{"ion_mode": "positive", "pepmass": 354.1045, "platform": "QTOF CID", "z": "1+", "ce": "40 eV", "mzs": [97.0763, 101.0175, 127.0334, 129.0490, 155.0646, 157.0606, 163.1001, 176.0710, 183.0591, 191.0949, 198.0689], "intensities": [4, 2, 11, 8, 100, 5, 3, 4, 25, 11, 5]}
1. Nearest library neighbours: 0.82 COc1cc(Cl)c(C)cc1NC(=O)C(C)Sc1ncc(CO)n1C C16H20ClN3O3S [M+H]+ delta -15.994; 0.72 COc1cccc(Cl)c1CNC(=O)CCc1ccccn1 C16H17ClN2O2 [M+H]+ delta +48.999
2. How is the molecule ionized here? [M+H]+
3. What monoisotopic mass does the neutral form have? 353.0965
4. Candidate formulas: C13H21ClFN3O3S (-1.1 ppm), C16H20ClN3O2S (+2.1 ppm), C14H16FN5O3S (+4.1 ppm); 97 CHNOPSFCl formulas within 10 ppm
5. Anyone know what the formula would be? C16H20ClN3O2S
6. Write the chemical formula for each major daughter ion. 198.0689 C8H12N3OS+, 183.0591 C8H11N2OS+, 176.0710 C10H10NO2+, 155.0646 C7H11N2S+, 129.0490 C5H9N2S+, 127.0334 C5H7N2S+, 97.0763 C5H9N2+
7. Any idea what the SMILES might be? Cc1cc(NC(=O)C(C)Sc2nccn2CC)c(OC)cc1Cl
